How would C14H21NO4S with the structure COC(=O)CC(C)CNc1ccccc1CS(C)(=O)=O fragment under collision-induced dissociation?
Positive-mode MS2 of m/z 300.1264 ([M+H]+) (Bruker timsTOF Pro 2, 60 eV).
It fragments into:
**intense, above 30% of base peak** 91.055 [C7H7+]	118.066 [C8H8N+]	130.066 [C9H8N+]	131.074 [C9H9N+]	144.082 [C10H10N+]
**moderate, 5-30%** 77.039 [C6H5+]	106.066 [C7H8N+]	107.073 [C7H9N+]	117.058 [C8H7N+]	120.082 [C8H10N+]	128.063 [C10H8+]	146.061	146.096 [C10H12N+]	158.097 [C11H12N+]	160.113 [C11H14N+]
**faint, below 5%** 73.065 [C4H9O+]	103.055 [C8H7+]	105.070 [C8H9+]	115.055 [C9H7+]	132.045
